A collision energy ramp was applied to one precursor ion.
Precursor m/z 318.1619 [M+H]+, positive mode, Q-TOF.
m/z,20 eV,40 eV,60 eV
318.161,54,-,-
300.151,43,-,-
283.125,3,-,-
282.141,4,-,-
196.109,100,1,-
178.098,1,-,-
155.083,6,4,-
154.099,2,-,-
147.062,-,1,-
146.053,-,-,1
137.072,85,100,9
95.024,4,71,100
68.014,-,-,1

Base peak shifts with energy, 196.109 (C9H14N3O2+) first, then 95.024 (C4H3N2O+) at the top of the ramp.
{"formula": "C17H20FN3O2", "smiles": "c1c(C(=O)N2CC(O)CC2c2cccc(F)c2)ncn1C(C)C"}
